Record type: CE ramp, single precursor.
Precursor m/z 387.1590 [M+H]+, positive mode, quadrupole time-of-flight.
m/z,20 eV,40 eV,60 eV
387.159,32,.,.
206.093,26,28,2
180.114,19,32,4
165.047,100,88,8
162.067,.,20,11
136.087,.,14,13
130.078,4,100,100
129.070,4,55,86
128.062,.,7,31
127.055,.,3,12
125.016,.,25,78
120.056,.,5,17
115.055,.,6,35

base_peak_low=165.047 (C10H10Cl+); base_peak_high=130.078 (C10H10+)
FORMULA: C20H23ClN4O2
SMILES: O=C(Nc1cccnc1N1CCOCC1)NC(c1ccc(Cl)cc1)C1CC1
